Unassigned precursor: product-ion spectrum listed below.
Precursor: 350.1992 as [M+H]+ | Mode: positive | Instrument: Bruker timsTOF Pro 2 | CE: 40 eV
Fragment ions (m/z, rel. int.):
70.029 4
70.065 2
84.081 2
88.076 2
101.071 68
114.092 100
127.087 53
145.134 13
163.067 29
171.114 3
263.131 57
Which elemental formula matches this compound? C17H24FN5O2
Which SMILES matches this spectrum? c1cc(F)c(C#N)c(NCCNC(=O)N(C)CCN2CCOCC2)c1
Name: 1-{2-[(2-cyano-3-fluorophenyl)amino]ethyl}-3-methyl-3-[2-(morpholin-4-yl)ethyl]urea
